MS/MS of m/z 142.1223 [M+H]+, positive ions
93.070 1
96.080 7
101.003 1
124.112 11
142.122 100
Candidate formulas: C8H15NO (-2.4 ppm). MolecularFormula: C8H15NO. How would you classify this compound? Alkaloids and derivatives / Tropane alkaloids. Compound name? Tropine. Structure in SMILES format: CN1C2CCC1CC(O)C2. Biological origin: Duboisia myoporoides, Datura inoxia, Hyoscyamus albus, Datura stramonium and 23 more. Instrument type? Orbitrap ID-X. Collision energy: NCE 20%.
